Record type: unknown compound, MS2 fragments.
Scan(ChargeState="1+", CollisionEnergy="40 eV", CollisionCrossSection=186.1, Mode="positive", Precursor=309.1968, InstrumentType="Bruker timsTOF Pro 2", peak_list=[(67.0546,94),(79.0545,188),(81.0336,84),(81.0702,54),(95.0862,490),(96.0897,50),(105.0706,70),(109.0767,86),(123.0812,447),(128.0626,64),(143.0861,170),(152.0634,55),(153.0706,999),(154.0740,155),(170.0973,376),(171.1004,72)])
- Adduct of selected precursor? [M+H]+
- Name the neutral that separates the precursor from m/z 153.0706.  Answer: C8H16N2O
- Neutral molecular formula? C20H24N2O
- Functional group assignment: amide, primary amine, benzene ring
- Give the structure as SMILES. C1(C(=O)NC(CN)c2ccc3ccccc3c2)C2CCCCC21
